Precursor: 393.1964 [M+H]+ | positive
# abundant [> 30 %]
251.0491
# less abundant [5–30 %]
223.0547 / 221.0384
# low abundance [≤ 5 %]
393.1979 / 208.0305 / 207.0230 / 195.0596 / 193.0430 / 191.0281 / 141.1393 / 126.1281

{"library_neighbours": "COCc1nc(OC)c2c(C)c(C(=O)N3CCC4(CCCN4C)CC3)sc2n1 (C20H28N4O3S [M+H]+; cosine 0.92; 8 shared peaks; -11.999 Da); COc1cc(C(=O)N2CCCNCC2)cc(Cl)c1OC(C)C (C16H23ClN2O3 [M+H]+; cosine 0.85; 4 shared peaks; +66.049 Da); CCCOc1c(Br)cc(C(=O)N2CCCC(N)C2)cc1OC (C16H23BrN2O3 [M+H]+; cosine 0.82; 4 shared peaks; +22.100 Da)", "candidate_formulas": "C19H28N4O3S (+2.3 ppm), C21H26F2N2O3 (-5.2 ppm), C15H24N10OS (+9.2 ppm); 86 CHNOPSFCl formulas within 10 ppm", "formula": "C19H28N4O3S", "fragments": "191.0281 C9H7N2OS+, 126.1281 C8H16N+", "smiles": "COCc1nc(OC)c2c(C)c(C(=O)NCCC3CCN(C)CC3)sc2n1", "instrument": "Bruker timsTOF Pro 2", "collision_energy": "40 eV", "ccs": "198.5"}
